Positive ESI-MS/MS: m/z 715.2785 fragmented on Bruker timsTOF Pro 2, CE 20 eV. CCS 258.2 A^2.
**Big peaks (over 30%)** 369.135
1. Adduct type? [2M+Na]+
2. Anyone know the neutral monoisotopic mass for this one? 346.1441
3. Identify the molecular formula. C17H19FN4O3
